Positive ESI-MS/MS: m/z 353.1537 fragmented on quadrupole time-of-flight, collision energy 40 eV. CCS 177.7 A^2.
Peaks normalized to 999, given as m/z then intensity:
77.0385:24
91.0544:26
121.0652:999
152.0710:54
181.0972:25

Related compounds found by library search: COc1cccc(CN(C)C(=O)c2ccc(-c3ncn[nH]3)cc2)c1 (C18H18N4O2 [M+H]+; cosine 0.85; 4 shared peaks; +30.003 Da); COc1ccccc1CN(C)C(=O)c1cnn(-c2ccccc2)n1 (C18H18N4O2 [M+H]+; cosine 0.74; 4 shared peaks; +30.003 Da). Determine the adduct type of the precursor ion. [M+H]+. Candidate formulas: C17H24N2O4S (+2.1 ppm), C15H29O5PS (-2.6 ppm), C16H29ClO4S (-3.1 ppm), C9H23ClF2N6O4 (+7.6 ppm), C14H26Cl2N4O2 (+8.9 ppm); 69 CHNOPSFCl formulas within 10 ppm. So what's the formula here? C17H24N2O4S. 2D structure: COc1ccc(CN2CC(C(=O)NC(C)CS(C)=O)CC2=O)cc1.
